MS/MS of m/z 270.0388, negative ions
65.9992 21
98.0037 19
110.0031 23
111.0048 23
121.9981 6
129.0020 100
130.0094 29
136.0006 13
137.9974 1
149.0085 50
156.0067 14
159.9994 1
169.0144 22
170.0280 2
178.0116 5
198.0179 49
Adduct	[M-H]-
Neutral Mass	271.0456
Candidate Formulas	C12H8F3NO3 (+1.7 ppm), C9H13Cl2F2N3 (+2.3 ppm), C8H7F2N7S (+3.3 ppm), C8H10N5O4P (-3.6 ppm); 30 CHNOPSFCl formulas within 10 ppm
Formula	C12H8F3NO3
Smiles	c1(C(=O)OCC)c[nH]c2c(F)c(F)c(F)cc2c1=O
Instrument	Bruker timsTOF Pro 2
Collision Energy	60 eV
Ccs	150.5
